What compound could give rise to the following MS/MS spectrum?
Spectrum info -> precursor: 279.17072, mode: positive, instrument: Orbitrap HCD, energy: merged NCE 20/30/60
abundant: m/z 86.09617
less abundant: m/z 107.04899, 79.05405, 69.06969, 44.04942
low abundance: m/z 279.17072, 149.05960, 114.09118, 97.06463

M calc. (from [M+H]+): 279.17072 - 1.0073 = 278.1634 Da
6 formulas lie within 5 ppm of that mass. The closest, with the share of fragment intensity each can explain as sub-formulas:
C8H22N8OS -1.0 ppm, 90%
C15H22N2O3 +1.4 ppm, 100%
C13H24F2N2S +2.2 ppm, 88%
Top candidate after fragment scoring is C15H22N2O3 at +1.4 ppm with RDBE 6.
Product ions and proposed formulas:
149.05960 C9H9O2+, loss of C6H14N2O
86.09617 C5H12N+, loss of C10H11NO3
79.05405 C6H7+, loss of C9H16N2O3
69.06969 C5H9+, loss of C10H14N2O3
44.04942 C2H6N+, loss of C13H17NO3
Spectrum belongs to 3-(2-amino-2-ethylbutanamido)-3-phenylpropanoic acid (C15H22N2O3); structure given as CCC(N)(CC)C(=O)NC(CC(=O)O)c1ccccc1.
